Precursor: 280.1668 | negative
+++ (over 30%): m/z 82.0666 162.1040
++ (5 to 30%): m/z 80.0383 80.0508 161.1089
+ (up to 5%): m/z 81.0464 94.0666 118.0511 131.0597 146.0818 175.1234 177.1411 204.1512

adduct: [M-H]-
formula: C14H23N3O3
precursor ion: C14H22N3O3-
smiles: COCC1(C(=O)O)CCCN1Cc1cnn(C(C)C)c1
instrument: Bruker timsTOF Pro 2
collision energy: 40 eV
ccs: 168.3
